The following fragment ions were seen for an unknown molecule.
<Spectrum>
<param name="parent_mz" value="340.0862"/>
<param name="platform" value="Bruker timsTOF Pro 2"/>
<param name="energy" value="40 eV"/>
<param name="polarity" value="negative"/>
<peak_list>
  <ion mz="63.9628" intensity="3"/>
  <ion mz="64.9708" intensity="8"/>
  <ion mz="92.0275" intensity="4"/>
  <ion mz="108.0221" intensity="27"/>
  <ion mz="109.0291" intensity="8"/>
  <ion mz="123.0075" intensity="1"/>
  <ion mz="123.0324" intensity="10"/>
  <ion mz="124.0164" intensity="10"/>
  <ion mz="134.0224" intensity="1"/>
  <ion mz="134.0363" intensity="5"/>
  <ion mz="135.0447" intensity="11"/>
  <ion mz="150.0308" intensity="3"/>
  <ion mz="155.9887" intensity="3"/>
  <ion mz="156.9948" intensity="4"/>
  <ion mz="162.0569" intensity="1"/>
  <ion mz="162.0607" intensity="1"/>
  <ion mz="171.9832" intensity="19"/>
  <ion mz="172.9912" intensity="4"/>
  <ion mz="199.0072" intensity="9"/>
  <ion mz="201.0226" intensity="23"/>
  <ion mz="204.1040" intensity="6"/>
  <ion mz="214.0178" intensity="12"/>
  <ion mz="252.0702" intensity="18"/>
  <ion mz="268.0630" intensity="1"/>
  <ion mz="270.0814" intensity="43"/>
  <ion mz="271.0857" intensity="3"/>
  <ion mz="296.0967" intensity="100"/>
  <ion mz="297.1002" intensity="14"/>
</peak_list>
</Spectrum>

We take [M-H]-, so the intact neutral weighs 340.0862 + 1.0073 = 341.0935 Da.
Note: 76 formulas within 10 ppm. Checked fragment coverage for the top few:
C15H19NO6S +0.5 ppm, 96%
C17H16N3O3P +1.6 ppm, 93%
C12H20FNO7S -2.9 ppm, 96%
C9H20N5O5PS +3.5 ppm, 93%
C16H21ClNO3P -3.8 ppm, 93%
Rather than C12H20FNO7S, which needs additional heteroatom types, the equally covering C15H19NO6S is selected (+0.5 ppm, RDBE 7).
Key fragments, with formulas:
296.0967 C14H18NO4S-, loss of carbon dioxide (CO2)
270.0814 C12H16NO4S-, loss of C3H2O2
252.0702 C12H14NO3S-, loss of C3H4O3
214.0178 C8H8NO4S-, loss of C7H10O2
201.0226 C8H9O4S-, loss of C7H9NO2
171.9832 C6H4O4S-, loss of C9H14NO2
108.0221 C6H4O2-, loss of C9H14NO4S
Correct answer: O=C(O)CC1CCCCN1S(=O)(=O)c1cccc2c1OCCO2 with formula C15H19NO6S
